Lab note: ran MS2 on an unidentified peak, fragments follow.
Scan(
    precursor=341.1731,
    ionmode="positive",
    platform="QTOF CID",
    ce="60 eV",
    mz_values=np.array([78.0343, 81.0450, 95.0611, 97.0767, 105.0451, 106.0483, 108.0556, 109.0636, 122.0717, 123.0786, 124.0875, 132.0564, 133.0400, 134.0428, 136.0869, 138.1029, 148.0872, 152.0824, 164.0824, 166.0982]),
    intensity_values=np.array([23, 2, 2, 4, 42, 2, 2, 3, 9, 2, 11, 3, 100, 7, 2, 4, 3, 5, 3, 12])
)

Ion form [M+H]+; neutral M computed as 341.1731 - 1.0073 = 340.1658.
Neutral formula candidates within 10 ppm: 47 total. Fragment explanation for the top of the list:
C14H21FN6O3 -0.3 ppm, 100%
C17H20N6O2 +3.1 ppm, 97%
C16H24N2O6 +7.0 ppm, 100%
The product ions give C17H20N6O2 and C16H24N2O6 the same support; formula: C17H20N6O2 (+3.1 ppm, RDBE 11).
Formulas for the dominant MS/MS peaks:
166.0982 C8H12N3O+, loss of C9H9N3O
152.0824 C7H10N3O+, loss of C10H11N3O
138.1029 C7H12N3+, loss of C10H9N3O2
133.0400 C7H5N2O+, loss of C10H16N4O
132.0564 C7H6N3+, loss of C10H15N3O2
124.0875 C6H10N3+, loss of C11H11N3O2
122.0717 C6H8N3+, loss of C11H13N3O2
105.0451 C6H5N2+, loss of C11H16N4O2
78.0343 C5H4N+, loss of C12H17N5O2
Fragments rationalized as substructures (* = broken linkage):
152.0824 *OC(*)c1ccnc(N(C)C)n1
138.1029 *C(*)c1ccnc(N(C)C)n1
133.0400 *C(=O)c1cc(C#N)cn1C
132.0564 *C(*)c1ccnc(N(C)C)n1
Structure: c1cnc(N(C)C)nc1C1CN(C(=O)c2cc(C#N)cn2C)CCO1 (C17H20N6O2).
